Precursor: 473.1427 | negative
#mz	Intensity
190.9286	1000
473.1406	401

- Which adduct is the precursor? [M+Cl]-
- Monoisotopic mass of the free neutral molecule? 438.1737
- Formulas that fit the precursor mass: C20H27FN4O4S (-0.9 ppm), C13H27N8O7P (-1.7 ppm), C15H22N10O6 (+2.1 ppm), C14H32ClFN4O6S (+4.1 ppm); 105 CHNOPSFCl formulas within 5 ppm
- Give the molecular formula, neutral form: C20H27FN4O4S
- Which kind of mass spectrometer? Orbitrap ID-X
- Collision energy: NCE 15%
